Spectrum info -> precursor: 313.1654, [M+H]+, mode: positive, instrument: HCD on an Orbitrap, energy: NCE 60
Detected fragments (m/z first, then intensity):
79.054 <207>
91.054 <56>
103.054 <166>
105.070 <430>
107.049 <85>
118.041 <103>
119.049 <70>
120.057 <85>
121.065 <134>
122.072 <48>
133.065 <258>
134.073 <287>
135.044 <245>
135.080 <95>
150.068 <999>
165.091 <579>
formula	C17H20N4O2
smiles	c1(C)cc2c(NCCc3ccc(OC)c(OC)c3)nccn2n1
